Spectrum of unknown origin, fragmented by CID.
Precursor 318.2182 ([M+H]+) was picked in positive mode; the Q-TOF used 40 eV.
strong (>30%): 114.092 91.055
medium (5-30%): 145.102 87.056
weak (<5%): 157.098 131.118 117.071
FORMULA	C18H27N3O2
SMILES	CC(C)C(=O)NCCNC(=O)NC(c1ccccc1)C1CCC1
